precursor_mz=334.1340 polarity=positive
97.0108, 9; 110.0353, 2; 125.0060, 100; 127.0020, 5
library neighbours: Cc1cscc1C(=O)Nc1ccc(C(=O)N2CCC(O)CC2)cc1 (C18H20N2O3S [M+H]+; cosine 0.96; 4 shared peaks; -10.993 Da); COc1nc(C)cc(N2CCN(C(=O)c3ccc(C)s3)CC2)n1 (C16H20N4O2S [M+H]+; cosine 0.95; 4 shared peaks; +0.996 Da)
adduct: [M+H]+
neutral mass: 333.1259
formula: C15H19N5O2S
fragments: 125.0060 C6H5OS+; 97.0108 C5H5S+
smiles: O=C(c1cc(C)cs1)N1CCC(n2cnc(C(N)=O)c2N)CC1
instrument: Bruker timsTOF Pro 2
collision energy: 60 eV
ccs: 184.7
